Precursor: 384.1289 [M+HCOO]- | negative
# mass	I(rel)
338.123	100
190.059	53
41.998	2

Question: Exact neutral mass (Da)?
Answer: 339.1307
Question: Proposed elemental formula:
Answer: C15H16F3N5O
Question: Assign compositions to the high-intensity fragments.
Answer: 338.123 C15H15F3N5O-; 190.059 C7H7F3N3-
Question: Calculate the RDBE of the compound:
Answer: 9
Question: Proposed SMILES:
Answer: Cc1cc(NC(=O)N2CCn3nc(C(F)(F)F)cc3C2)cc(C)n1
Question: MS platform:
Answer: Orbitrap ID-X
Question: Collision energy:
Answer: NCE 20%
